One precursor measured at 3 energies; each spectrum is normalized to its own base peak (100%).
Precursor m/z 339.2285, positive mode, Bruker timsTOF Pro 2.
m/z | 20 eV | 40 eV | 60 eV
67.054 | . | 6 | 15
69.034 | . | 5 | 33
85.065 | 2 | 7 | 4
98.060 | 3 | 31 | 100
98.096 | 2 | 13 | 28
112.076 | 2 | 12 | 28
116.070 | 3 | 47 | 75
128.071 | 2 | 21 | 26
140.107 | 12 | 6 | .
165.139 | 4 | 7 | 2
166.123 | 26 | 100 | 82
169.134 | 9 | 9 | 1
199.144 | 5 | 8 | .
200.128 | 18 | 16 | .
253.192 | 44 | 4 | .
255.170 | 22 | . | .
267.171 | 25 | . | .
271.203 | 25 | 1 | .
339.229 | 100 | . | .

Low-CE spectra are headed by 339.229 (C18H31N2O4+); high-CE spectra are headed by 98.060 (C5H8NO+).
What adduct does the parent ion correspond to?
[M+H]+
Molecular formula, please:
C18H30N2O4
Give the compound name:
1-(4-cyclopropanecarbonyl-2,2-dimethylpiperazin-1-yl)-3-(oxan-4-yloxy)propan-1-one
Top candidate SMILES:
CC1(C)CN(C(=O)C2CC2)CCN1C(=O)CCOC1CCOCC1
